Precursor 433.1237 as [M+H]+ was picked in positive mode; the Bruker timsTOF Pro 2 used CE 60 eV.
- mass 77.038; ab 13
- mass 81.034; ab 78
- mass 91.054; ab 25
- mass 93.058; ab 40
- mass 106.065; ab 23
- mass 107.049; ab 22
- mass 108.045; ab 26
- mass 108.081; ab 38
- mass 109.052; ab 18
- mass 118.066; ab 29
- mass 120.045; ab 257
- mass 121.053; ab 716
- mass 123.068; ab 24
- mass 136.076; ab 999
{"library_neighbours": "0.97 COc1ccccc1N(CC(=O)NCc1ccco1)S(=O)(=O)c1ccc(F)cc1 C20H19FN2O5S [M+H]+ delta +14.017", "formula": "C21H21FN2O5S", "fragments": "121.053 C7H7NO+, 120.045 C7H6NO+, 108.081 C7H10N+, 93.058 C6H7N+, 81.034 C5H5O+", "smiles": "COc1ccccc1N(CC(=O)N(C)Cc1ccco1)S(=O)(=O)c1ccc(F)cc1", "name": "N-[(furan-2-yl)methyl]-2-[N-(2-methoxyphenyl)-4-fluorobenzenesulfonamido]-N-methylacetamide"}
